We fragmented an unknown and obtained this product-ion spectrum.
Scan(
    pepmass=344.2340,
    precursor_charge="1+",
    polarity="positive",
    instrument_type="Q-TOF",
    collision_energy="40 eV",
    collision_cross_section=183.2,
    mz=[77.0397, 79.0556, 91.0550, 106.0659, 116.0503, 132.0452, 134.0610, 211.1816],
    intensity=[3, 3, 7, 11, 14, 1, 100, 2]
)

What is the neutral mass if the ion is [M+H]+? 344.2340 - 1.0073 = 343.2267 Da.
Elemental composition C20H29N3O2 (+2.2 ppm, RDBE 8), picked from 21 formulas within 10 ppm.
So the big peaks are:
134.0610 C8H8NO+, loss of C12H22N2O
116.0503 C8H6N+, loss of C12H24N2O2
106.0659 C7H8N+, loss of C13H22N2O2
91.0550 C7H7+, loss of C13H23N3O2
Q: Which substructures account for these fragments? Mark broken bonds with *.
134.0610 *C(=O)c1ccccc1NC
106.0659 *c1ccccc1NC
This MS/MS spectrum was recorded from CNc1ccccc1C(=O)N1CCC(NC(=O)CC2CCCC2)CC1, which has the formula C20H29N3O2.
